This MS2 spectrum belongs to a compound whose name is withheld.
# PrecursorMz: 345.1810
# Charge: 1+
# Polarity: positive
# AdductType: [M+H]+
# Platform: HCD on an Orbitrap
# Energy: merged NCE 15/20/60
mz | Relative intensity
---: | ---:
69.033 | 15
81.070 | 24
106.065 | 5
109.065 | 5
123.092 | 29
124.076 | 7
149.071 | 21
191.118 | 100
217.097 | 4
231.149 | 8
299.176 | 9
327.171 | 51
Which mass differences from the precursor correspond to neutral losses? H2O (water) to 327.171
Which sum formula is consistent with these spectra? C19H24N2O4
Predicted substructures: carboxylic acid, amide, benzene ring
Molecular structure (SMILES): Cc1c(NC(=O)C2CC2)cccc1NC(=O)C1CCCCC1C(=O)O
What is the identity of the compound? 2-[({3-[(cyclopropylcarbonyl)amino]-2-methylphenyl}amino)carbonyl]cyclohexanecarboxylic acid
